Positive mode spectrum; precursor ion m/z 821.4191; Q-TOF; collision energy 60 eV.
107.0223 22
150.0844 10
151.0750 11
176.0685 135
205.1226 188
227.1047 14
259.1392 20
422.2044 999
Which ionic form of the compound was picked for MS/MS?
[2M+Na]+
Top-ranked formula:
C22H29N3O4
Write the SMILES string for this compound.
COc1ccc(C2(c3noc(C4CCCCN4C(C)=O)n3)CCCC2)cc1OC
Name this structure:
1-(2-{3-[1-(3,4-dimethoxyphenyl)cyclopentyl]-1,2,4-oxadiazol-5-yl}piperidin-1-yl)ethan-1-one
